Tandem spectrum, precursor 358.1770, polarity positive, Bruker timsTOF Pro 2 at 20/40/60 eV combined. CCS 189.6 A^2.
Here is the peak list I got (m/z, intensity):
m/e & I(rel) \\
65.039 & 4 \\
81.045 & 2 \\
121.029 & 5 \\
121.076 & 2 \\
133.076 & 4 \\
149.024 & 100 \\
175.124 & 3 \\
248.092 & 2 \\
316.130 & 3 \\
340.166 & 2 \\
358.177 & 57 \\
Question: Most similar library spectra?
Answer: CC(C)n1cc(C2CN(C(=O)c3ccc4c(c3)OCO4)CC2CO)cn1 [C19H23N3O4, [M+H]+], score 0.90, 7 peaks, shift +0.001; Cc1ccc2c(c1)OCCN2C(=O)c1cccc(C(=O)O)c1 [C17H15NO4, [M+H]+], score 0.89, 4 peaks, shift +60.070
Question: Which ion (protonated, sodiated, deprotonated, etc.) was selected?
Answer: [M+H]+
Question: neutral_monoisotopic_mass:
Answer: 357.1689
Question: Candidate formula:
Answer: C19H23N3O4
Question: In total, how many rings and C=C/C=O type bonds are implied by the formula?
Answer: 10
Question: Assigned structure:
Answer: CC(C)n1cc(C2CN(C(=O)c3cccc4c3OCO4)CC2CO)cn1
